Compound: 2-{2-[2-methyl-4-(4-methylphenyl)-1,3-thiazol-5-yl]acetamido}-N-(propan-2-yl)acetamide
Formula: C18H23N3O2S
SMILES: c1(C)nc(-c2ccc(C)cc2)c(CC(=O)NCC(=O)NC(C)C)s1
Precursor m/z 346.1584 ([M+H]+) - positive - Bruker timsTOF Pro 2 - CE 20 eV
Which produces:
117.103(5) C5H13N2O+; 161.043(3); 202.070(12) C12H12NS+; 230.064(41) C13H12NOS+; 259.090(34) C14H15N2OS+; 287.086(29) C15H15N2O2S+; 346.159(100) C18H24N3O2S+
Collision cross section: 194.6
